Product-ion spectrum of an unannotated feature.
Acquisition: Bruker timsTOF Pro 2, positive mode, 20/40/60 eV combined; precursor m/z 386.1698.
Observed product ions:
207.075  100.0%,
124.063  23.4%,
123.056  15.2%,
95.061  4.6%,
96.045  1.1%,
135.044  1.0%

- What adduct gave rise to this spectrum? [M+H]+
- Monoisotopic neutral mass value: 385.1613
- What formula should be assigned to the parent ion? C18H23F3N3O3+
- Top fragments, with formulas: 207.075 C8H10F3N2O+; 124.063 C6H8N2O+; 123.056 C6H7N2O+
- State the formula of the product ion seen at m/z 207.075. C8H10F3N2O+
- Interpret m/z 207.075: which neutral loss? C10H13NO2
- State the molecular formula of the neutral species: C18H22F3N3O3
- Sum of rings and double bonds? 8
- What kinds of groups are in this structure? tertiary amine, benzene ring, pyrazole, trifluoromethyl
- Suggested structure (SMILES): CCN(Cc1ccc2c(c1)OCO2)Cc1c(C)nn(C)c1OCC(F)(F)F
